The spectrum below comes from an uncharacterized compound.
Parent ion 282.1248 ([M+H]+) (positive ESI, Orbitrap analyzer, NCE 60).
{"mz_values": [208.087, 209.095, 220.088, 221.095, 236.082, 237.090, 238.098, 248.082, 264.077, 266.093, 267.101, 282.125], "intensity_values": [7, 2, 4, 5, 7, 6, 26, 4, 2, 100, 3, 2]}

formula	C16H15N3O2
smiles	c1(OC)cc2ncnc(Nc3ccccc3)c2cc1OC
